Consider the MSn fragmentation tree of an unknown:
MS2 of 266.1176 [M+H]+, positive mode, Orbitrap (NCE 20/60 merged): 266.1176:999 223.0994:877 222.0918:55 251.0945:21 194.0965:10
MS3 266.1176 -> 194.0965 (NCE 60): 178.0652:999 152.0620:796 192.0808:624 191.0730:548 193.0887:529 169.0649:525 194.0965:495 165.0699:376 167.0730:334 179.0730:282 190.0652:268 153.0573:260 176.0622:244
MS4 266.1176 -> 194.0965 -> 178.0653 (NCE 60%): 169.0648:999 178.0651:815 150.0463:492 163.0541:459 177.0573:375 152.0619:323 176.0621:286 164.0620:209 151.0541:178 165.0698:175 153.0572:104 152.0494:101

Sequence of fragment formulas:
C17H16NO2+ -(C3H4O2)-> C14H12N+ -(CH4)-> C13H8N+
Question: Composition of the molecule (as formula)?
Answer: C17H15NO2
Question: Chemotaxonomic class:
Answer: Organoheterocyclic compounds > Quinolines and derivatives > Phenylquinolines
Question: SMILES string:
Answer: Cc1cc(-c2ccnc3cc(OC)ccc23)ccc1O
